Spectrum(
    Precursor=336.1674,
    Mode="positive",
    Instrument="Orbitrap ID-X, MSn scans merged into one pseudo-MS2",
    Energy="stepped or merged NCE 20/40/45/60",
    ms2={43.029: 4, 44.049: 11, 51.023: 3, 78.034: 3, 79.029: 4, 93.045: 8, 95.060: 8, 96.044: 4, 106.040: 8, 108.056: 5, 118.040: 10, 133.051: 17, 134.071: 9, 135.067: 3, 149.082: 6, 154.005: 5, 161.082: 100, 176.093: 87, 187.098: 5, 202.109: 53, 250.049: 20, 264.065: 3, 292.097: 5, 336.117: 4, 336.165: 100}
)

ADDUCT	[M+NH4]+
FORMULA	C15H18N4O4
FRAGMENTS	187.098 C10H11N4+, 133.051 C6H5N4+, 108.056 C5H6N3+, 106.040 C5H4N3+, 44.049 C2H6N+
SMILES	c1cc(C(=O)OCC)ccc1Oc1nc(OC)nc(N(C)C)n1
